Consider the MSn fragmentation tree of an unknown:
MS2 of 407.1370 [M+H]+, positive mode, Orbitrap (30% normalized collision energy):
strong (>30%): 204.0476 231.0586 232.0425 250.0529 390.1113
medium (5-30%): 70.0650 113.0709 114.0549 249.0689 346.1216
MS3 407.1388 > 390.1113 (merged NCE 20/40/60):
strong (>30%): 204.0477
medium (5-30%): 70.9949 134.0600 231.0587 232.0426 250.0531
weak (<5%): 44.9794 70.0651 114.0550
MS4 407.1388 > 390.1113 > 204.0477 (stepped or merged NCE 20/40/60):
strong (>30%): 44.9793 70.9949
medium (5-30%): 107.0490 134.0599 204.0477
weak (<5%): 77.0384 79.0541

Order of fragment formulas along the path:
C18H23N4O5S+ -(H3N)-> C18H20N3O5S+ -(C7H10N2O4)-> C11H10NOS+
Elemental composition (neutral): C18H22N4O5S
Which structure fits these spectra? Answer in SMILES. COc1ccccc1-c1nc(CC(=O)NC(CCCNC(N)=O)C(=O)O)cs1
